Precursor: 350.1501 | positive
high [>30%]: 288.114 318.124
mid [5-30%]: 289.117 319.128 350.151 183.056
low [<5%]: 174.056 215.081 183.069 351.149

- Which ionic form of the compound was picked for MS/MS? [M+H]+
- Give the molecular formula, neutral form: C20H19N3O3
- What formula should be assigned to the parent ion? C20H20N3O3+
- Which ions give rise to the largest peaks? 318.124 C19H16N3O2+, 288.114 C18H14N3O+, 183.056 C11H7N2O+
- Can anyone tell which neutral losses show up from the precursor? CH4O (methanol) to 318.124
- Please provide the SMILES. COCc1c(C(=O)Nc2ccc3c(c2)COC3)cnn1-c1ccccc1
- MS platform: Bruker timsTOF Pro 2
- Collision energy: 20 eV
- Collision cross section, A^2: 274.4
